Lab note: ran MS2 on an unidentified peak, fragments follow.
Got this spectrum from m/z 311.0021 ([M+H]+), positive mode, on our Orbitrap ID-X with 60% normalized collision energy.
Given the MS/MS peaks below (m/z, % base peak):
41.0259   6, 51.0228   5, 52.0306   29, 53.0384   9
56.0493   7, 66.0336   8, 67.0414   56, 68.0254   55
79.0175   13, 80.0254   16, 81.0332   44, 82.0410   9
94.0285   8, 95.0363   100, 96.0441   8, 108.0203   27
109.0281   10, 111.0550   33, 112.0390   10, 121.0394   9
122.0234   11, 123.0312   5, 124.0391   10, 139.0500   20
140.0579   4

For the [M+H]+ case the neutral comes to 311.0021 - 1.0073 = 309.9948 Da.
The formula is C12H11BrN2O3 (-1.6 ppm, RDBE 8).
Subformula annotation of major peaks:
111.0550 C5H7N2O+, loss of C7H5BrO2
95.0363 C5H5NO+, loss of C7H7BrNO2
81.0332 C5H5O+, loss of C7H7BrN2O2
68.0254 C4H4O+, loss of C8H8BrN2O2
67.0414 C4H5N+, loss of C8H7BrNO3
Assigned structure NNC(=O)c1ccc(COc2ccccc2Br)o1; molecular formula C12H11BrN2O3.
